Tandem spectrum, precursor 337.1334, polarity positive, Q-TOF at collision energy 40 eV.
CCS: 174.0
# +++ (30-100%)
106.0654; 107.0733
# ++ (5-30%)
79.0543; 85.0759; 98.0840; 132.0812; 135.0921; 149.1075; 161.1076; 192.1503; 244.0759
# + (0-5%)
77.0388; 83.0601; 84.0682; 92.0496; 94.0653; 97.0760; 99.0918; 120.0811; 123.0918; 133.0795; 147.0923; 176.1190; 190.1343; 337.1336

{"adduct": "[M+H]+", "candidate_formulas": "C15H20N4O3S (+1.5 ppm), C11H19F2N6O2P (-4.1 ppm), C12H19ClF2N6O (-4.7 ppm), C14H22ClF5O (-5.4 ppm); 66 CHNOPSFCl formulas within 10 ppm", "formula": "C15H20N4O3S", "fragments": "192.1503 C11H18N3+; 107.0733 C7H9N+; 106.0654 C7H8N+", "groups": "tertiary amine, sulfonamide, pyridine, piperazine", "smiles": "Cc1cccnc1CN1CCN(S(=O)(=O)Cc2ccon2)CC1"}
